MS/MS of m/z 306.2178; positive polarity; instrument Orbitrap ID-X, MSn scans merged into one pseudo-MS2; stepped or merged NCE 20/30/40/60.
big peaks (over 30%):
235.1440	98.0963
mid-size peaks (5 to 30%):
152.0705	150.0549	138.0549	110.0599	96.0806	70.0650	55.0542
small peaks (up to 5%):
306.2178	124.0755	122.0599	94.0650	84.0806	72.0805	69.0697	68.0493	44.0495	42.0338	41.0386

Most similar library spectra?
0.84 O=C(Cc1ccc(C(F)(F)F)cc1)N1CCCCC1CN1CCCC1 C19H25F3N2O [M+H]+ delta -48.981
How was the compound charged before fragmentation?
[M+H]+
Proposed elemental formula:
C17H27N3O2
Diagnostic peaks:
84.0806 = tetrahydropyridinium (piperidine type); 70.0650 = pyrrolinium (proline/pyrrolidine immonium)
Key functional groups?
tertiary amine, pyridine, piperidine, pyrrolidine
In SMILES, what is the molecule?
Cn1c(CN2CCCCC2)cc(=O)c(O)c1CN1CCCC1
